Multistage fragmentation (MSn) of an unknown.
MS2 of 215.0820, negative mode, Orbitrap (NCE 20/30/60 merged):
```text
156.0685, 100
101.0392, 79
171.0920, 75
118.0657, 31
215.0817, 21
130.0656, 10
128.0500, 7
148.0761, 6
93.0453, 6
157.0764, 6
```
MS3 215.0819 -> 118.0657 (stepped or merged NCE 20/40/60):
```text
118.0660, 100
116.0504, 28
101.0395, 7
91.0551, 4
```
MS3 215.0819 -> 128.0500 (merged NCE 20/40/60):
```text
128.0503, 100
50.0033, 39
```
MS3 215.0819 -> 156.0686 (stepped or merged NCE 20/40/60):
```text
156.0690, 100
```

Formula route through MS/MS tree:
C12H11N2O2- -(C3H5NO2)-> C9H6N-
C12H11N2O2- -(C2H3O2)-> C10H8N2-
Determine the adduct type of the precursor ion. [M-H]-. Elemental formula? C12H12N2O2. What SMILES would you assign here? OC(=O)Cn1cc(-c2ccccc2)c(C)n1. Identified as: 2-(3-methyl-4-phenyl-1H-pyrazol-1-yl)acetic acid.
